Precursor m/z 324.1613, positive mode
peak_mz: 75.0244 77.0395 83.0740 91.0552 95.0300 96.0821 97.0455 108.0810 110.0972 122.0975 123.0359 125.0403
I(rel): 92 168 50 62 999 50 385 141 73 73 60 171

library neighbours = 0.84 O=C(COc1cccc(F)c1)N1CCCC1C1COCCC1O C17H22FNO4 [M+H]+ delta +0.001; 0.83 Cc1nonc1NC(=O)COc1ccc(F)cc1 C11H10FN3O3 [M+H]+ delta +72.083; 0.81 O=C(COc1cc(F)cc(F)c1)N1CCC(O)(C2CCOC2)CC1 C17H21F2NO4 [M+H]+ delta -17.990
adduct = [M+H]+
neutral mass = 323.1533
candidate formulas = C10H22FN7O2S (+0.2 ppm), C17H22FNO4 (+2.3 ppm), C15H27F2NS2 (-3.9 ppm); 31 CHNOPSFCl formulas within 10 ppm
formula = C17H22FNO4
fragments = 125.0403 C7H6FO+; 110.0972 C7H12N+; 108.0810 C7H10N+; 97.0455 C6H6F+; 95.0300 C6H4F+
smiles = O=C(COc1ccc(F)cc1)N1CCCC1C1COCCC1O
instrument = Bruker timsTOF Pro 2
collision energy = 60 eV
ccs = 175.0
